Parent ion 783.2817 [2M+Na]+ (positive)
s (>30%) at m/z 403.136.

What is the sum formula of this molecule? C18H19F3N4O2. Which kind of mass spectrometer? Bruker timsTOF Pro 2. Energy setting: 60 eV. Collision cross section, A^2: 257.2.
